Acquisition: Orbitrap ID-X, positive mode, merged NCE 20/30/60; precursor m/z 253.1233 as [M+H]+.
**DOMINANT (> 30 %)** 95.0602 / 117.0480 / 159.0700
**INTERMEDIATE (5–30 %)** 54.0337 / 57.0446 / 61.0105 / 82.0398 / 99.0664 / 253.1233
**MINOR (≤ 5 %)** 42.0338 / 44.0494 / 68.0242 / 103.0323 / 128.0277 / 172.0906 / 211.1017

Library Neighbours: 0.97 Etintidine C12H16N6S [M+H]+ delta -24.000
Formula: C10H16N6S
Precursor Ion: C10H17N6S+
Class: Imidazoles
Smiles: C(=NC)(NC#N)NCCSCc1nc[nH]c1C
Name: cimetidine
